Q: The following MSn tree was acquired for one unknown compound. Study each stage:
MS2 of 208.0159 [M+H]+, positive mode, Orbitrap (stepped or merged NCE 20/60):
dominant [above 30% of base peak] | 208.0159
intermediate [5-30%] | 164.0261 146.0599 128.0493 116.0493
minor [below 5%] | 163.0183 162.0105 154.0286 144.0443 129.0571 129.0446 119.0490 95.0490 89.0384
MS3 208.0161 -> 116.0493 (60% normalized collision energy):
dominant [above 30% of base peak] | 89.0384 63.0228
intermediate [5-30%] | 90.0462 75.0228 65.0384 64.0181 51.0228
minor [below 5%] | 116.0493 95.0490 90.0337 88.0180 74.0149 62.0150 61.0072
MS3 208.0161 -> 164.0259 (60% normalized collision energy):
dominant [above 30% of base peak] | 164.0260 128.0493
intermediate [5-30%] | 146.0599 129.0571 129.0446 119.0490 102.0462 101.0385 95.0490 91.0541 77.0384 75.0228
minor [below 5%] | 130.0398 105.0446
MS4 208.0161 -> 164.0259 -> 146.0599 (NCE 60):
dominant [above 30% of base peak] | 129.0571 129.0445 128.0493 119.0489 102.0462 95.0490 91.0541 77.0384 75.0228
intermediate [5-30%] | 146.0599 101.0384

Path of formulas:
C10H7ClNO2+ -(CO2)-> C9H7ClN+
Q: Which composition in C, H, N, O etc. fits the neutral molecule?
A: C10H6ClNO2
Q: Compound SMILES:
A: O=C(O)c1ccc(Cl)c2ncccc12
